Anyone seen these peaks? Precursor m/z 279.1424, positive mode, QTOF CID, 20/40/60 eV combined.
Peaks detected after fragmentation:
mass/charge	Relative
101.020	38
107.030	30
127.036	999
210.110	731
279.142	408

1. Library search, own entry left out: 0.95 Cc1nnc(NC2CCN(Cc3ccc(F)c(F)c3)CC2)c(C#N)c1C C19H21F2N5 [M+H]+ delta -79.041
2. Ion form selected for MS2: [M+H]+
3. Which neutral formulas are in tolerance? C9H22N6S2 (+1.4 ppm), C14H16F2N4 (+3.0 ppm), C13H21ClF2N2 (-3.6 ppm), C13H26O2S2 (-8.3 ppm); 17 CHNOPSFCl formulas within 10 ppm
4. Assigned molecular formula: C14H16F2N4
5. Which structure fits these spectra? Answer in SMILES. Fc1cccc(F)c1CN1CCCCC1c1nc[nH]n1
